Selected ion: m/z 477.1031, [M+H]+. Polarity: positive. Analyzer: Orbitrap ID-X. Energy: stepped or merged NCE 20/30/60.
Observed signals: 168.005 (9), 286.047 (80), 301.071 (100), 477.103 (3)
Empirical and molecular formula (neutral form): C22H20O12
MS2 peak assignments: 301.071 C16H13O6+; 286.047 C15H10O6+
Canonical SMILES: COc1c(OC2OC(C(=O)O)C(O)C(O)C2O)cc2oc(-c3ccccc3O)cc(=O)c2c1O
